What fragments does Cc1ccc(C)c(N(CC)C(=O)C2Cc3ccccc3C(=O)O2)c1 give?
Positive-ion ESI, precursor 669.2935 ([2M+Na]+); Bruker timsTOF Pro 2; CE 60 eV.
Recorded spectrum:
  148.0756/40
  176.1077/210
  250.1601/41
  278.1522/91
  306.1494/99
  346.1406/1000
CCS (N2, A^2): 263.1
